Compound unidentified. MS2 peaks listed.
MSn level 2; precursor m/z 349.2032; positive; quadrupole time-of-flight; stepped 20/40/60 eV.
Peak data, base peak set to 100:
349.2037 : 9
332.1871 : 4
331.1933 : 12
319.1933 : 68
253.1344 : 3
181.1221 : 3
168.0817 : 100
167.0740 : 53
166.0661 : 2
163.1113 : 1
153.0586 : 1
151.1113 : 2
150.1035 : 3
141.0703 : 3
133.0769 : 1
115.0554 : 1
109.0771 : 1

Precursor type [M+H]+; M(neutral) = 349.2032 - 1.0073 = 348.1959 Da.
Filtering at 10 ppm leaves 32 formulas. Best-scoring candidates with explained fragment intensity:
C18H25FN4O2 -0.7 ppm, 96%
C9H27F2N8O2P -1.0 ppm, 74%
C21H24N4O +2.6 ppm, 98%
C11H22F2N10O +3.8 ppm, 98%
C14H21FN10 +7.0 ppm, 66%
Rather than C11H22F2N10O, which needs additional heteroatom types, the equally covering C21H24N4O is selected (+2.6 ppm, RDBE 12).
Top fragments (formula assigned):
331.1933 C21H23N4+, loss of water (H2O)
319.1933 C20H23N4+, loss of formaldehyde (CH2O)
253.1344 C16H17N2O+, loss of C5H8N2
181.1221 C9H15N3O+, loss of C12H10N
168.0817 C12H10N+, loss of C9H15N3O
167.0740 C12H9N+, loss of C9H16N3O
150.1035 C8H12N3+, loss of C13H13NO
Each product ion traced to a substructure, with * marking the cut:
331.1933 *CCC(NCc1cccc(-c2ccccn2)c1)C(*)c1cn(C)nc1C
319.1933 *CC(NCc1cccc(-c2ccccn2)c1)C(*)c1cn(C)nc1C
253.1344 *C1OCCC1NCc1cccc(-c2ccccn2)c1
181.1221 *NC1CCOC1c1cn(C)nc1C
The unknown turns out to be (2R,3S)-2-(1,3-dimethyl-1H-pyrazol-4-yl)-N-{[3-(pyridin-2-yl)phenyl]methyl}oxolan-3-amine; its formula is C21H24N4O and its SMILES is Cc1nn(C)cc1C1OCCC1NCc1cccc(-c2ccccn2)c1.
Stereochemistry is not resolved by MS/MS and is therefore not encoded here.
